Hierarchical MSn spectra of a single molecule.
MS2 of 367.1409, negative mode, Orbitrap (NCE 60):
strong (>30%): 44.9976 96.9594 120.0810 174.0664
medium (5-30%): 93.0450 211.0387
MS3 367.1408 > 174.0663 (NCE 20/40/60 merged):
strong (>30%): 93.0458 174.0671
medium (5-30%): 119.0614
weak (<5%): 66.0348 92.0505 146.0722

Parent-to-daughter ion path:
C19H19N4O4- -(C10H11NO3)-> C9H8N3O-
Name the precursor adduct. [M+HCOO]-
Best-fit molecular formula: C18H18N4O2
Give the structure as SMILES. Cc1cccc(NC(=O)Nc2c(C)nc3ccccn3c2=O)c1C
